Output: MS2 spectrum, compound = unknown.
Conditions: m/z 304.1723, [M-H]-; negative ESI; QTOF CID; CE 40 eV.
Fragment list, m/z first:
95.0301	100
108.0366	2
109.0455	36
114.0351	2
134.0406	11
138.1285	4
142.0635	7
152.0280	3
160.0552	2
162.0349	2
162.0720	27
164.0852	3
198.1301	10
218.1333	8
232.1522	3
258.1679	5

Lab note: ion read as [M-H]-, so M = 304.1723 + 1.0073 = 305.1796 Da.
For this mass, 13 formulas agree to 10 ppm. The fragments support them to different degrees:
C11H24FN7S -0.7 ppm, 74%
C18H24FNO2 +1.5 ppm, 96%
C15H25F2NO3 -2.2 ppm, 76%
Fragment-based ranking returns C18H24FNO2; error = +1.5 ppm, RDBE = 7.
Annotated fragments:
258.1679 C17H21FN-, loss of formic acid (or H2O + CO) (CH2O2)
218.1333 C14H17FN-, loss of C4H6O2
162.0720 C10H9FN-, loss of C8H14O2
152.0280 C8H5FO2-, loss of C10H18N
138.1285 C9H16N-, loss of C9H7FO2
134.0406 C8H5FN-, loss of C10H18O2
109.0455 C7H6F-, loss of C11H17NO2
95.0301 C6H4F-, loss of C12H19NO2
Give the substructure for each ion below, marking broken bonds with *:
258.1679 *c1cc(F)ccc1CN(C1CCC(C)CC1)C1CC1
218.1333 *c1cc(F)ccc1CN(*)C1CCC(C)CC1
162.0720 *c1cc(F)ccc1CN(*)C1CC1
152.0280 *Cc1ccc(F)cc1C(=O)O
In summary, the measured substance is CC1CCC(N(Cc2ccc(F)cc2C(=O)O)C2CC2)CC1, of composition C18H24FNO2.
